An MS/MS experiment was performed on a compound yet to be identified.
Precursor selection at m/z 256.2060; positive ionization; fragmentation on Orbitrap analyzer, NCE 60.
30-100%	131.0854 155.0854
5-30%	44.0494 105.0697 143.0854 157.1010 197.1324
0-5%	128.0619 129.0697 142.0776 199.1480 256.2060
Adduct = [M+H]+
Precursor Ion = C18H26N+
Formula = C18H25N
Rdbe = 7
Groups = tertiary amine; benzene ring; piperidine
Smiles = C1CCCC2C3Cc4ccc(C)cc4C12CCN3C
Name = N,3-Dimethylmorphinan
